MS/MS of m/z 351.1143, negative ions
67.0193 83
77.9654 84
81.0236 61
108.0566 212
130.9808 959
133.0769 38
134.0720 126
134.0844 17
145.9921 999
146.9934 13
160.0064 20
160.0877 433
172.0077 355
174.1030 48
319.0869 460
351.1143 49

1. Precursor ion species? [M-H]-
2. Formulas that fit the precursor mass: C15H18ClFN6O (+0.3 ppm), C15H17F5N2O2 (+1.6 ppm), C15H20N4O4S (+3.0 ppm), C17H18F2N2O4 (-5.4 ppm), C18H14F2N6 (-9.2 ppm); 90 CHNOPSFCl formulas within 10 ppm
3. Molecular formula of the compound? C15H20N4O4S
4. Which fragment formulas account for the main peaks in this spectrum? 319.0869 C14H15N4O3S-; 172.0077 C6H6NO3S-; 160.0877 C9H10N3-; 145.9921 C4H4NO3S-; 134.0720 C7H8N3-; 130.9808 C4H3O3S-; 108.0566 C5H6N3-; 77.9654 NO2S-
5. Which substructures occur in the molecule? methoxy; sulfonamide; pyrrolidine; furan; pyrimidine
6. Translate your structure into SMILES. COC1CC(CNS(=O)(=O)c2ccco2)N(c2cc(C)ncn2)C1
7. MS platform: Bruker timsTOF Pro 2
8. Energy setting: 40 eV
9. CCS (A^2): 184.8
